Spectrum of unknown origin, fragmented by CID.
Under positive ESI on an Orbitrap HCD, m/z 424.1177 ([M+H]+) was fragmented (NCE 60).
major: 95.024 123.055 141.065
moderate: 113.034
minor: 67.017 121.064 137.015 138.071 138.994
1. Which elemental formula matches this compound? C21H18ClN5O3
2. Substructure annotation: amide, benzene ring, pyrazole, aryl chloride
3. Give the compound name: N-(4-{[5-(4-CHLOROPHENYL)-1,3,4-OXADIAZOL-2-YL]METHOXY}PHENYL)-1-ETHYL-1H-PYRAZOLE-3-CARBOXAMIDE
4. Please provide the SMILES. CCn1ccc(C(=O)Nc2ccc(OCc3nnc(-c4ccc(Cl)cc4)o3)cc2)n1
